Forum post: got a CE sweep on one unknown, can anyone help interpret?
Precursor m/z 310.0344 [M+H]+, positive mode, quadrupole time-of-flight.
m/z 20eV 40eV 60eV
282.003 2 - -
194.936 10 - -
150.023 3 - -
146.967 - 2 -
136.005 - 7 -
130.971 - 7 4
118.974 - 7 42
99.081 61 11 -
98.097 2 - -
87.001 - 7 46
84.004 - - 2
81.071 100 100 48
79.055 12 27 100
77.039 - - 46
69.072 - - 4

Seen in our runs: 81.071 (C6H9+) tops the low-energy scan, 79.055 (C6H7+) tops the high-energy scan.
Q: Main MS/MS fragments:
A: 99.081 C6H11O+, 81.071 C6H9+, 79.055 C6H7+
Q: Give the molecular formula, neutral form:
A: C11H16ClNO3S2
Q: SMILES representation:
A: Cc1cc(S(=O)(=O)NC2CCCOCC2)sc1Cl
